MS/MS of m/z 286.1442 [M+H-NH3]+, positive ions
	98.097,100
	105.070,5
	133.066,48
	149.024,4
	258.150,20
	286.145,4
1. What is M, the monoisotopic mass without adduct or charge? 302.1630
2. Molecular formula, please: C17H22N2O3
3. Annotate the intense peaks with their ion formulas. 258.150 C16H20NO2+, 133.066 C9H9O+, 105.070 C8H9+, 98.097 C6H12N+
4. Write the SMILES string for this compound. C1COc2ccc(CC(=O)N3CCC(C)CC3C(N)=O)cc21
5. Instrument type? Bruker timsTOF Pro 2
6. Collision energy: stepped 20/40/60 eV
7. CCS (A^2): 174.4
